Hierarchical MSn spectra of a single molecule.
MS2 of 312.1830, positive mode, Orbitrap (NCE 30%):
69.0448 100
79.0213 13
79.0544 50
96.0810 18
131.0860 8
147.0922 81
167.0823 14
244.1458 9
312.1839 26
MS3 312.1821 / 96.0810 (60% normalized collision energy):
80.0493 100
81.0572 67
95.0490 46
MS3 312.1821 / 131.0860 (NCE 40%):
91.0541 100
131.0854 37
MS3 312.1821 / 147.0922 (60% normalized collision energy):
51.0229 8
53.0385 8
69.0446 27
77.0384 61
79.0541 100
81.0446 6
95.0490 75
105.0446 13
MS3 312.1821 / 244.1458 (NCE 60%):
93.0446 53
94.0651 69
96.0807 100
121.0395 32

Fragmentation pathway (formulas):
C17H22N5O+, minus C11H12N4O gives C6H10N+
C17H22N5O+, minus C8H11N3O gives C9H11N2+
C17H22N5O+, minus C3H4N2 gives C14H18N3O+
Ionization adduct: [M+H-H2O]+
What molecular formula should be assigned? C17H23N5O2
Inferred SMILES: O=C(NC1CC(Cn2cccn2)CC1O)c1[nH]ncc1C1CCC1
